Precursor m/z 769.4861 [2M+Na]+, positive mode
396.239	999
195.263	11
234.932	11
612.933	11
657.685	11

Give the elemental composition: C20H31N5O2. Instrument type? Bruker timsTOF Pro 2. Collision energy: 20 eV. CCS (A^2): 223.4.
